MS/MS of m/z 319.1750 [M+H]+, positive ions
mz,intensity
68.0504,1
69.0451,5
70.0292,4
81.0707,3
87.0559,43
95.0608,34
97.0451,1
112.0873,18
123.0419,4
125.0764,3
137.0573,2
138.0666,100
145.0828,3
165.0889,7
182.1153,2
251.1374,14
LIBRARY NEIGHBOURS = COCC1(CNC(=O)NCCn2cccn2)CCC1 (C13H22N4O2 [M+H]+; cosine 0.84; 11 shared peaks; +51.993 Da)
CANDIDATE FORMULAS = C9H19FN10O2 (+0.2 ppm), C12H26F3N2O2P (-2.1 ppm), C14H21F3N4O (+3.1 ppm), C8H24ClFN8O2 (-5.5 ppm), C11H22N6O5 (+8.0 ppm); 26 CHNOPSFCl formulas within 10 ppm
FORMULA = C14H21F3N4O
FRAGMENTS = 138.0666 C6H8N3O+, 95.0608 C5H7N2+, 87.0559 C3H7N2O+
SMILES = C(CNC(=O)NC1CCCCC1CC(F)(F)F)n1cccn1
NAME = 3-[2-(1H-pyrazol-1-yl)ethyl]-1-[(1S,2S)-2-(2,2,2-trifluoroethyl)cyclohexyl]urea
INSTRUMENT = Bruker timsTOF Pro 2
COLLISION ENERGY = 40 eV
